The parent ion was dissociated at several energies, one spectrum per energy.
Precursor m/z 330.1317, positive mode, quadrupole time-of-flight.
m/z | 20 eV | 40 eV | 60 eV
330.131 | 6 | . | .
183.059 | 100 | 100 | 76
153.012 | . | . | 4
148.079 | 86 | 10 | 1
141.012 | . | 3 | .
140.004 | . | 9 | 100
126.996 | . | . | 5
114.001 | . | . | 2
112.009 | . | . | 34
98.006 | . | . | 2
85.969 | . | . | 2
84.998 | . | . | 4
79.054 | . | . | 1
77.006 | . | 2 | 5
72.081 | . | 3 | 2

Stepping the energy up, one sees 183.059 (C8H11N2OS+) lose its lead to 140.004 (C5H4N2OS+).
1. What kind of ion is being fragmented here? [M+H]+
2. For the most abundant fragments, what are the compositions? 183.059 C8H11N2OS+, 148.079 C6H14NOS+, 140.004 C5H4N2OS+, 112.009 C4H4N2S+
3. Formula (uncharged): C14H23N3O2S2
4. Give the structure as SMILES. CC(C)Cc1cnc(NC(=O)N2CCS(=O)C(C)(C)C2)s1
